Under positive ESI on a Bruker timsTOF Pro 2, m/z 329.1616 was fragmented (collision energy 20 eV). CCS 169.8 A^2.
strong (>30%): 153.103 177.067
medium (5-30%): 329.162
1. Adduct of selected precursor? [M+H]+
2. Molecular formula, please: C17H20N4O3
3. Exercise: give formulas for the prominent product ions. 177.067 C9H9N2O2+; 153.103 C8H13N2O+
4. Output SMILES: Cn1nccc1C1OCCC1CNc1cccc2c1oc(=O)n2C
